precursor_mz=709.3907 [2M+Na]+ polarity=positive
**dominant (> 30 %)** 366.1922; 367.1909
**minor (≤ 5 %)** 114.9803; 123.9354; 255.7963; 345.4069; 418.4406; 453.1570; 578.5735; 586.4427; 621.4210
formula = C18H25N5O2
groups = amide, piperidine, pyrazole
smiles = Cn1nccc1C1CCN(C(=O)C2CCCOC2c2cn[nH]c2)CC1
instrument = Bruker timsTOF Pro 2
collision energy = 40 eV
ccs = 269.2
